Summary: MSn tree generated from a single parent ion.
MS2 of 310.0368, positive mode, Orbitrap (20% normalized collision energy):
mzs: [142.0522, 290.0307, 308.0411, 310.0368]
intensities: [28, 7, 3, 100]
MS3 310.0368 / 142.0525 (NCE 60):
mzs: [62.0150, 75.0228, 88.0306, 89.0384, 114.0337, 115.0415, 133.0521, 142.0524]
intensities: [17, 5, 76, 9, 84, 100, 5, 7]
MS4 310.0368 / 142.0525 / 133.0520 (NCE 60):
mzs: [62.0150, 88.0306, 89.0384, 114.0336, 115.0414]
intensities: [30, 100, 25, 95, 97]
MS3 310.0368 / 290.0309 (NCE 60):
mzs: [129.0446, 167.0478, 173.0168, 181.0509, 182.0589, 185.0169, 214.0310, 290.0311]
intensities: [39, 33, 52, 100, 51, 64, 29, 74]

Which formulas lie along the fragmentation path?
C12H7F3N5S+, minus FH gives C12H6F2N5S+
adduct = [M+H]+
formula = C12H6F3N5S
smiles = FC(F)(F)c1nnc2sc(-c3c[nH]c4ccccc34)nn12
